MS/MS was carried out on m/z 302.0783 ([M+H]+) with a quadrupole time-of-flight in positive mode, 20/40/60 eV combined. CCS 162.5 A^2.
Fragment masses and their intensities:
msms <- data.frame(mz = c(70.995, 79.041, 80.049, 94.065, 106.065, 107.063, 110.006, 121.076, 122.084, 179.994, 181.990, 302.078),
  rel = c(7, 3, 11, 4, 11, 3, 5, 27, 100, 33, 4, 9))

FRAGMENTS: 179.994 C8H6NS2+; 122.084 C7H10N2+; 121.076 C7H9N2+; 106.065 C7H8N+; 80.049 C5H6N+
FORMULA: C15H15N3S2
SMILES: CC(NCc1csc(-c2cccs2)n1)c1ccncc1
